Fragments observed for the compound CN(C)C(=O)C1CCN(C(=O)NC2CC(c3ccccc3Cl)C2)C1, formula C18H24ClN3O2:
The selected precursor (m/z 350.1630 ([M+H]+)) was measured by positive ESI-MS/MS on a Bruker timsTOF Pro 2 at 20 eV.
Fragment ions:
**>30%** 143.119	169.098	350.163
**5-30%** 114.092	305.105
**<5%** 165.047	186.124
CCS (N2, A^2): 188.6
